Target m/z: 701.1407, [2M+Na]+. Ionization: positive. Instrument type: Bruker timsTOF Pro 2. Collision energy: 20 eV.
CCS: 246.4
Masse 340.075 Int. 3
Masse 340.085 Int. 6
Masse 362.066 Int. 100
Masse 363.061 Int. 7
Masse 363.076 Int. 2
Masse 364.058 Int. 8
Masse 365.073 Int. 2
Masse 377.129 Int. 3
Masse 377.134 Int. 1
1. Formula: C13H16F3NO4S
2. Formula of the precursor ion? C26H32F6N2NaO8S2+
